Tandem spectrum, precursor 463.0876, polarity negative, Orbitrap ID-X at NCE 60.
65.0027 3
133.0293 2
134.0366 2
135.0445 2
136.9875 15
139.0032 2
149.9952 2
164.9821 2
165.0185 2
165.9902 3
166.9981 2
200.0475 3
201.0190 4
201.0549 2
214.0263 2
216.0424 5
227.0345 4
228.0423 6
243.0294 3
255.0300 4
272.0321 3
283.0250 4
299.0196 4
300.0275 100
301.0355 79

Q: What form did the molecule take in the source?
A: [M-H]-
Q: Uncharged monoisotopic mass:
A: 464.0955
Q: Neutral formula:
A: C21H20O12
Q: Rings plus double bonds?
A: 12
Q: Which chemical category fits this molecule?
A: Flavonoids
Q: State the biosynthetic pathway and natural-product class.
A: Shikimates and Phenylpropanoids; Flavonoids
Q: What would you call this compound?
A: 6-Hydroxyluteolin 7-glucoside
Q: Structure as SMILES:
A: O=c1cc(-c2ccc(O)c(O)c2)oc2cc(OC3OC(CO)C(O)C(O)C3O)c(O)c(O)c12
Q: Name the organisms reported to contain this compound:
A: Globularia alypum, Salvia rosmarinus, Salvia officinalis
